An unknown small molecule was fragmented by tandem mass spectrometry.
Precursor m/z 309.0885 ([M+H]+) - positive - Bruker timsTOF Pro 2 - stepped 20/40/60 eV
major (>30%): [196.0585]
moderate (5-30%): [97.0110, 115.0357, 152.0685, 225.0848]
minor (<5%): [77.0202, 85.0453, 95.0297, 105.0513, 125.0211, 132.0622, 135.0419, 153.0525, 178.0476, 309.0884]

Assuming [M+H]+, what neutral mass results? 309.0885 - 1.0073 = 308.0812 Da.
Formula: C12H15F3N2O2S, +1.9 ppm, RDBE 5 (one of 66 candidates at 10 ppm).
Fragments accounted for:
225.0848 C8H12F3N2O2+, loss of C4H4S
196.0585 C7H9F3NO2+, loss of C5H7NS
152.0685 C6H9F3N+, loss of C6H7NO2S
115.0357 C6H5F2+, loss of C6H11FN2O2S
97.0110 C5H5S+, loss of C7H11F3N2O2
Here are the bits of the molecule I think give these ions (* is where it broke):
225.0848 *CNC(=O)N1CCC(O)(C(F)(F)F)CC1
196.0585 *C(=O)N1CCC(O)(C(F)(F)F)CC1
152.0685 *N1CCC(*)(C(F)(F)F)CC1
97.0110 *Cc1cccs1
Result: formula C12H15F3N2O2S, SMILES O=C(NCc1cccs1)N1CCC(O)(C(F)(F)F)CC1
